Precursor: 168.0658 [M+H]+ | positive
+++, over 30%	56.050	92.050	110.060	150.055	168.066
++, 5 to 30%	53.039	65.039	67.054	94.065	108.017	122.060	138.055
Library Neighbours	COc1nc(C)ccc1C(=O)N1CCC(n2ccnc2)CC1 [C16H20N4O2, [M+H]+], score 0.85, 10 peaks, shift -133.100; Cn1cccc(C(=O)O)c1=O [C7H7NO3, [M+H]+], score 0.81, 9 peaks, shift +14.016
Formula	C8H9NO3
Precursor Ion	C8H10NO3+
Fragments	150.055 C8H8NO2+, 138.055 C7H8NO2+, 110.060 C6H8NO+, 94.065 C6H8N+, 92.050 C6H6N+
Neutral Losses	H2O (water) to 150.055; CH2O (formaldehyde) to 138.055
Groups	carboxylic acid; pyridine
Smiles	Cn1c(C)ccc(C(=O)O)c1=O
Instrument	Orbitrap ID-X
Collision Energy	NCE 45%
